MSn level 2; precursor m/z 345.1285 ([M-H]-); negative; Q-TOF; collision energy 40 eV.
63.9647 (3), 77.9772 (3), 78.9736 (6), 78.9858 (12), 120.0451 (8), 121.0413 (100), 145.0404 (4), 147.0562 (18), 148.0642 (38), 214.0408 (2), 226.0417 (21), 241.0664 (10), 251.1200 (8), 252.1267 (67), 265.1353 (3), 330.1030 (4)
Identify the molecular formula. C18H22N2O3S. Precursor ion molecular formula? C18H21N2O3S-. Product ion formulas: 252.1267 C16H16N2O-; 226.0417 C9H10N2O3S-; 148.0642 C8H8N2O-. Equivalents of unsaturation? 9. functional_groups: methoxy, aniline nitrogen, sulfonamide, benzene ring. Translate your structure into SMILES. COc1cc(NC2CC(c3ccccc3)C2)ccc1NS(C)(=O)=O. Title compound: N-{2-methoxy-4-[(3-phenylcyclobutyl)amino]phenyl}methanesulfonamide.
